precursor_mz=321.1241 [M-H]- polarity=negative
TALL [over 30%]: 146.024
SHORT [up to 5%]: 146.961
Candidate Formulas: C9H16F2N8O3 (+0.1 ppm), C19H18N2O3 (-1.1 ppm), C12H15FN8O2 (+3.7 ppm), C8H20F2N4O7 (+4.3 ppm); 24 CHNOPSFCl formulas within 5 ppm
Formula: C19H18N2O3
Fragments: 146.024 C8H4NO2-
Smiles: CC(C)(C)c1ccc(C(=O)NN2C(=O)c3ccccc3C2=O)cc1
Instrument: Orbitrap ID-X
Collision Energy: NCE 45%
